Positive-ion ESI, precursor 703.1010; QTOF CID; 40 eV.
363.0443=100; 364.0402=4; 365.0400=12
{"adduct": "[2M+Na]+", "neutral_mass": "340.0551", "formula": "C14H16N2O4S2", "fragments": "363.0443 C14H16N2NaO4S2+"}
